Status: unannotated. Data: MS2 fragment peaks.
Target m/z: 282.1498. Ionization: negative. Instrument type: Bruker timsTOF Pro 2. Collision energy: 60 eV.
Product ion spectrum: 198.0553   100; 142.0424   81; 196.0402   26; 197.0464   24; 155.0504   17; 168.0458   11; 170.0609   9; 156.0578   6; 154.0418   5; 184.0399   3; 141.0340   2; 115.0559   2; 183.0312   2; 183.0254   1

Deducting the [M-H]- adduct from the precursor gives 282.1498 + 1.0073 = 283.1571 Da.
21 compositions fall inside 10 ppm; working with C18H21NO2 (-0.5 ppm; RDBE 9).
Interpreting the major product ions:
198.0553 C12H8NO2-, loss of C6H12
170.0609 C11H8NO-, loss of C7H12O
168.0458 C11H6NO-, loss of C7H14O
156.0578 C11H8O-, loss of C7H12NO
155.0504 C11H7O-, loss of C7H13NO
154.0418 C11H6O-, loss of C7H14NO
142.0424 C10H6O-, loss of C8H14NO
Fragment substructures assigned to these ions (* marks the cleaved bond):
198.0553 *CNC(=O)c1cccc2cc(O)ccc12
170.0609 *NC(=O)c1cccc2cc(*)ccc12
168.0458 *NC(=O)c1cccc2cc(*)ccc12
156.0578 *C(=O)c1cccc2cc(*)ccc12
The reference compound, CC(C)(CNC(=O)c1cccc2cc(O)ccc12)C1CC1, has the formula C18H21NO2.
